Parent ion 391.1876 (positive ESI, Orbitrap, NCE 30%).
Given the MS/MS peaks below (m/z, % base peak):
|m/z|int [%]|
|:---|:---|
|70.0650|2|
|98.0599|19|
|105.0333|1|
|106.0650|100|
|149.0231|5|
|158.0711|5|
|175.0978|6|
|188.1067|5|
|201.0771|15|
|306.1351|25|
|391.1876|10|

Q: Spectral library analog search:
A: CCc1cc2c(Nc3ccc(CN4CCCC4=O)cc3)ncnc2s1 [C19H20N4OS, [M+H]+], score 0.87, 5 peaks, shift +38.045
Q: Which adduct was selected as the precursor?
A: [M+H]+
Q: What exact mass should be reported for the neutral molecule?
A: 390.1804
Q: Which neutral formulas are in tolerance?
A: C21H22N6O2 (-0.3 ppm), C17H33ClF2O3S (-1.0 ppm), C15H28Cl2N8 (-2.8 ppm), C12H31ClN6O4S (-3.3 ppm); 57 CHNOPSFCl formulas within 5 ppm
Q: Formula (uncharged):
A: C21H22N6O2
Q: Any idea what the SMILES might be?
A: c1cc(CN2CCCC2=O)ccc1NC(=O)NCc1ccc(-n2ccnc2)nc1
